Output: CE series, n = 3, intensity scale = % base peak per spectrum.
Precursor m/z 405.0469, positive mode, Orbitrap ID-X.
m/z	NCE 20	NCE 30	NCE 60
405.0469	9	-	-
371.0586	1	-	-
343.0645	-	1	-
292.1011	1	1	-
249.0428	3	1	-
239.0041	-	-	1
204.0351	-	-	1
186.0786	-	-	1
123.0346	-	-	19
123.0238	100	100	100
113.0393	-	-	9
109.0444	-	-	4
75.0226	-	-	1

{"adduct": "[M+H]+", "formula": "C19H14ClFN2O3S", "smiles": "COc1ccc(-n2ccnc(SCC(=O)c3ccc(F)cc3)c2=O)cc1Cl"}
